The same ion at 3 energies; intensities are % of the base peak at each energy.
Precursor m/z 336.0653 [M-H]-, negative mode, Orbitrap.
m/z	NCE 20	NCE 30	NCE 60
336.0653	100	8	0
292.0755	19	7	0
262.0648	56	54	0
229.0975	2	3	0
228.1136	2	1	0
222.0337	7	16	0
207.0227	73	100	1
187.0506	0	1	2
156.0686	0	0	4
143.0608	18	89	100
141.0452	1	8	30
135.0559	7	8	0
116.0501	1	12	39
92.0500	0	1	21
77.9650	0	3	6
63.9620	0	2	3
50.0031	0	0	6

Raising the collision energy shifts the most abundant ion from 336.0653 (C14H14N3O5S-) to 143.0608 (C9H7N2-).
Q: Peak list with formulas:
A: 292.0755 C13H14N3O3S-, 262.0648 C12H12N3O2S-, 222.0337 C9H8N3O2S-, 207.0227 C9H7N2O2S-, 143.0608 C9H7N2-, 141.0452 C9H5N2-
Q: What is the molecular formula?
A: C14H15N3O5S
Q: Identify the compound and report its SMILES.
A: O=C(O)C1(NS(=O)(=O)c2cnn(-c3ccccc3)c2)CCOC1
